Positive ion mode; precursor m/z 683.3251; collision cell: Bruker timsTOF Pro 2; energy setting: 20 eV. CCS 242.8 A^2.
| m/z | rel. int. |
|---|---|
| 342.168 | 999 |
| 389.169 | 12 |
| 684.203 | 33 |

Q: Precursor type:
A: [2M+H]+
Q: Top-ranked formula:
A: C16H19N7O2
Q: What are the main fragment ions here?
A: 342.168 C16H20N7O2+
